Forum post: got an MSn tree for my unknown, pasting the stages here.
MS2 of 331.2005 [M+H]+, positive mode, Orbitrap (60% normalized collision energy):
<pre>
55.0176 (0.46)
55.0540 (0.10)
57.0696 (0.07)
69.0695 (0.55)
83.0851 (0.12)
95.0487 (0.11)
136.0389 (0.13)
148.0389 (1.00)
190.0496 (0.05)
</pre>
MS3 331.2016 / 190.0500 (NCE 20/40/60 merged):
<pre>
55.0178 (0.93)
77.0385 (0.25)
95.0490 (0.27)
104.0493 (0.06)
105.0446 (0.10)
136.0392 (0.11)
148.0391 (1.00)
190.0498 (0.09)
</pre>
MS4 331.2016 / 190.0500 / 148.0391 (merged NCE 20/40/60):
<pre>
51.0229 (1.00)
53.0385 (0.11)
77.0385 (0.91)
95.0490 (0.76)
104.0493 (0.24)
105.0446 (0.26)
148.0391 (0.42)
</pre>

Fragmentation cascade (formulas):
C19H27N2O3+, minus C9H19N gives C10H8NO3+, minus C2H2O gives C8H6NO2+
1. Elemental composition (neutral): C19H26N2O3
2. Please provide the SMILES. n1(CCC(=O)NC2CC(C)CC(C)(C)C2)c(=O)oc2ccccc21
